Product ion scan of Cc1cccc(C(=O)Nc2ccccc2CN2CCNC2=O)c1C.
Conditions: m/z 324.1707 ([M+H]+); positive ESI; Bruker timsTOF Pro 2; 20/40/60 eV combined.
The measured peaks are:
Product m/z   abundance  annotation
    133.066         100      C9H9O+
    105.071          44       C8H9+
    103.055           6       C8H7+
     77.039           6       C6H5+
     79.055           6       C6H7+
    238.123           4   C16H16NO+
    306.161           3  C19H20N3O+
    324.172           3 C19H22N3O2+
    132.045           2     C8H6NO+
Ion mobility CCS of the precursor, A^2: 176.6
